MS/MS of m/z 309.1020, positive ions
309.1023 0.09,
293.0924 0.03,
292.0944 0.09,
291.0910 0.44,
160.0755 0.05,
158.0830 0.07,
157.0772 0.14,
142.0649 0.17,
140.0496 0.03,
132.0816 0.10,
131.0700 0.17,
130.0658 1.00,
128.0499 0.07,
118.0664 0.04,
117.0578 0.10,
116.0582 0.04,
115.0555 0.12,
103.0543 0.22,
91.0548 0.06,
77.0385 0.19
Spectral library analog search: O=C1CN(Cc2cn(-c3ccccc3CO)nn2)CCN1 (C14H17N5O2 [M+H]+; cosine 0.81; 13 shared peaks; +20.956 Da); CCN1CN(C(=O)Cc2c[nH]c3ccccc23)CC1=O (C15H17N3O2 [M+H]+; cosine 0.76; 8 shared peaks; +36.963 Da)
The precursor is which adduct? [M+H]+
Which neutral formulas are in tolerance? C13H16N4O3S (+1.3 ppm), C11H21N2O4PS (-4.0 ppm), C10H15ClF2N6O (-5.4 ppm); 55 CHNOPSFCl formulas within 10 ppm
Determine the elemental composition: C13H16N4O3S
Fragment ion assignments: 291.0910 C13H15N4O2S+; 157.0772 C10H9N2+; 91.0548 C7H7+; 77.0385 C6H5+
What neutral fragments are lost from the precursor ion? H2O (water) to 291.0910
Telltale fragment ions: 91.0548 = benzyl/tropylium; 77.0385 = phenyl
What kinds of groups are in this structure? alcohol; sulfonamide; benzene ring
Predicted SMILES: n1nn(-c2ccccc2CO)cc1CNS(=O)(=O)C1CC1
Instrument: Bruker timsTOF Pro 2
CE: 20/40/60 eV combined
Collision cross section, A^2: 169.1
